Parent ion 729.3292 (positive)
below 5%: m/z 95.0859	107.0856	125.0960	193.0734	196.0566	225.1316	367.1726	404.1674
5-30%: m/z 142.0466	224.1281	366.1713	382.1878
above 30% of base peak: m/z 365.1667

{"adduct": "[2M+H]+", "formula": "C19H22F2N2O3", "fragments": "365.1667 C19H23F2N2O3+; 224.1281 C12H18NO3+; 142.0466 C7H6F2N+", "groups": "amide; lactam; benzene ring; aryl fluoride", "smiles": "C1C(C2CCOCC2)CN1C(=O)C1CC(=O)N(c2cc(F)cc(F)c2)C1", "instrument": "Bruker timsTOF Pro 2", "collision_energy": "20/40/60 eV combined", "ccs": "264.8"}
